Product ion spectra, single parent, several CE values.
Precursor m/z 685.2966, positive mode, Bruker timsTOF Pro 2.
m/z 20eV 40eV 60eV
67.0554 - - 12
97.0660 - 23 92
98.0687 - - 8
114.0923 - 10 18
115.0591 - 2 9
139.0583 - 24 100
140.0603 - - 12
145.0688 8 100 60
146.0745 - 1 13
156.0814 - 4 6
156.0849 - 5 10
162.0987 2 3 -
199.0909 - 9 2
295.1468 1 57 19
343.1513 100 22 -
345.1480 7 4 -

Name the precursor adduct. [2M+H]+. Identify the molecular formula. C16H26N2O2S2. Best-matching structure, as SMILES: CSC1(CNC(=O)NC(C)Cc2ccc(C)s2)CCOCC1. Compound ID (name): 1-{[4-(methylsulfanyl)oxan-4-yl]methyl}-3-[1-(5-methylthiophen-2-yl)propan-2-yl]urea.
